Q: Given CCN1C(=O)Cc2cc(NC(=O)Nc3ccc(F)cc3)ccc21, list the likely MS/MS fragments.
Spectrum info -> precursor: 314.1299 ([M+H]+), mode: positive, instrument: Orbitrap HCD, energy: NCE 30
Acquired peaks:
112.056:100 149.107:2 175.086:34 177.102:48 203.081:46 314.130:35
